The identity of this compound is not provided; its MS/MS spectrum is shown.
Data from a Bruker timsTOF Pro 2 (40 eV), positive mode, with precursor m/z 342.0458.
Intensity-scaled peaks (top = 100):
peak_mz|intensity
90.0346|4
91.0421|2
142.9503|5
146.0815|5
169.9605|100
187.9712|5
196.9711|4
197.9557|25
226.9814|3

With [M+H]+ as the ion type, we get M = 342.0458 - 1.0073 = 341.0385.
Elemental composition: C13H16BrN3O3, +3.0 ppm, RDBE 7.
My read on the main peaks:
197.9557 C7H5BrNO+, loss of C6H12N2O2
196.9711 C7H6BrN2+, loss of C6H11NO3
169.9605 C6H5BrN+, loss of C7H12N2O3
90.0346 C6H4N+, loss of C7H13BrN2O3
Substructures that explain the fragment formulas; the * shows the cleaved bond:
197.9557 *C(=O)c1nc(C)ccc1Br
169.9605 *c1nc(C)ccc1Br
90.0346 *c1ccc(C)nc1*
Compound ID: N-[1-(3-bromo-6-methylpyridine-2-carbonyl)azetidin-3-yl]-2-methoxyacetamide; molecular formula C13H16BrN3O3; SMILES c1(Br)ccc(C)nc1C(=O)N1CC(NC(=O)COC)C1
